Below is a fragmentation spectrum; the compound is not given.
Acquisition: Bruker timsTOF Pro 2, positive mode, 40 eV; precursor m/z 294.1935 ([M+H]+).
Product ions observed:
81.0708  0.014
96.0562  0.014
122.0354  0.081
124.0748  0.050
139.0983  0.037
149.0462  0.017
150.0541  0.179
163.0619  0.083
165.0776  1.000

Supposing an [M+H]+ ion, M works out to 294.1935 - 1.0073 = 293.1862 Da.
9 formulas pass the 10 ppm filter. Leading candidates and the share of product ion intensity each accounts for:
C12H28N3O3P -2.1 ppm, 78%
C14H23N5O2 +3.6 ppm, 100%
C14H31NOS2 +5.2 ppm, 87%
C9H24ClN9 +6.5 ppm, 93%
Fragment-based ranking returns C14H23N5O2; error = +3.6 ppm, RDBE = 6.
Reading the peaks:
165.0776 C7H9N4O+, loss of C7H15NO
163.0619 C7H7N4O+, loss of C7H17NO
139.0983 C6H11N4+, loss of C8H13NO2
124.0748 C7H10NO+, loss of C7H14N4O
122.0354 C5H4N3O+, loss of C9H20N2O
Fragment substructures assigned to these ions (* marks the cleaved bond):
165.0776 *C(=O)Nc1cnc(N(C)C)nc1
163.0619 *C(=O)Nc1cnc(N(C)C)nc1
139.0983 *Nc1cnc(N(C)C)nc1
124.0748 *CC1(CNC(*)=O)CCC1
Annotation: COCC1(CNC(=O)Nc2cnc(N(C)C)nc2)CCC1, C14H23N5O2
